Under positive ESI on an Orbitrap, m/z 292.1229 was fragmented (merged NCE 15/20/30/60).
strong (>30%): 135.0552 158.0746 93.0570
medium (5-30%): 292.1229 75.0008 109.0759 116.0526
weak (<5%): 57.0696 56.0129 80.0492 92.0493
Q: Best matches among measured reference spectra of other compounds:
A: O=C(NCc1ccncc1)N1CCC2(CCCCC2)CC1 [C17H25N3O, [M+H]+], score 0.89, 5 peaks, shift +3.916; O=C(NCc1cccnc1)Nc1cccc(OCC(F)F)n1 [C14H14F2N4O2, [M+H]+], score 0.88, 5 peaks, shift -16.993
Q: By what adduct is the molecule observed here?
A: [M+H]+
Q: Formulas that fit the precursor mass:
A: C7H16F3N5O4 (+0.6 ppm), C13H17N5OS (+0.8 ppm), C8H20F2N3O4P (-1.1 ppm), C8H12F3N9 (-4.0 ppm), C10H15F6N3 (-4.8 ppm); 13 CHNOPSFCl formulas within 5 ppm
Q: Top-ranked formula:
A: C13H17N5OS
Q: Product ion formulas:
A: 158.0746 C6H12N3S+; 135.0552 C7H7N2O+; 109.0759 C6H9N2+; 93.0570 C6H7N+; 57.0696 C4H9+
Q: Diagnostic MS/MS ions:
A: 57.0696 = butyl cation
Q: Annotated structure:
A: c1cncc(CNC(=O)Nc2nc(C(C)(C)C)ns2)c1
